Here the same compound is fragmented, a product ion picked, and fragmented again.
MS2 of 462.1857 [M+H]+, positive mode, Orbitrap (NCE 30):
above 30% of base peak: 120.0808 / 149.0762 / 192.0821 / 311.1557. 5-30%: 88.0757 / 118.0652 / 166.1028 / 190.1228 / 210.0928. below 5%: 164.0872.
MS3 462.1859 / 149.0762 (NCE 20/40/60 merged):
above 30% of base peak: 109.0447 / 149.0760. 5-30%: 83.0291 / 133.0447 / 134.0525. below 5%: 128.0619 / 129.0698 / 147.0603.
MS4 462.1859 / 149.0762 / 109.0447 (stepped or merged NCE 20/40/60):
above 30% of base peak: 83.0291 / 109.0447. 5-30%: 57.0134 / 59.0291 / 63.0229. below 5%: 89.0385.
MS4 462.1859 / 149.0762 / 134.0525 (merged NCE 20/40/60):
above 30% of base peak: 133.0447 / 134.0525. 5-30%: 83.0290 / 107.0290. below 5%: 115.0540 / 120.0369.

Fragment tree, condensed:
C23H29FN3O4S+, minus C13H19N3O4S gives C10H10F+, minus C3H4 gives C7H6F+
C23H29FN3O4S+, minus C13H19N3O4S gives C10H10F+, minus CH3 gives C9H7F+
Give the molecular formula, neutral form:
C23H28FN3O4S
Structure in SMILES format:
O=C(NCc1ccccc1CS(=O)(=O)N1CCOCC1)N1CCCC1c1ccc(F)cc1
